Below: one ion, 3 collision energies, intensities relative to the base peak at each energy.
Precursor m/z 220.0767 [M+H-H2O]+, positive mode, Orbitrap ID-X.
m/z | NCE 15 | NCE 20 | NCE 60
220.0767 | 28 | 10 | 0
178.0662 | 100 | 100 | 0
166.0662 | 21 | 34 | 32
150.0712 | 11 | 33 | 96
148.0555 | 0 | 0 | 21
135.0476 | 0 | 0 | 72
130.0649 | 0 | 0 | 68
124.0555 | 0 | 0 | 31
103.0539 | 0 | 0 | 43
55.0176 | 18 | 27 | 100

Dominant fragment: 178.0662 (C10H9FNO+) at low energy, 55.0176 (C3H3O+) at high energy.
fragments	178.0662 C10H9FNO+; 166.0662 C9H9FNO+; 150.0712 C9H9FN+; 148.0555 C9H7FN+; 135.0476 C8H6FN+; 130.0649 C9H8N+; 124.0555 C7H7FN+; 103.0539 C8H7+
formula	C12H12FNO3
smiles	O=C(O)CCN1C(=O)CCc2cc(F)ccc21
name	3-(6-fluoro-2-oxo-1,2,3,4-tetrahydroquinolin-1-yl)propanoic acid
